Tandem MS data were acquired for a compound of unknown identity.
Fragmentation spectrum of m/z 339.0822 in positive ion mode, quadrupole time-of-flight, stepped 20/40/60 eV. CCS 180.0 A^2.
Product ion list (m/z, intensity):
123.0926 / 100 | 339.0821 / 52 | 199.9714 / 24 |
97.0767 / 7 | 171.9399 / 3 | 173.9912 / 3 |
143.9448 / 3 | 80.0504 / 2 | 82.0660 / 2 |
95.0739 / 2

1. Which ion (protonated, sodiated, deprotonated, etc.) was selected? [M+H]+
2. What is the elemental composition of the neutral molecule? C14H19BrN4O
3. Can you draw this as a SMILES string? CCn1cc(Br)cc1C(=O)NC(C)c1cnn(C)c1C
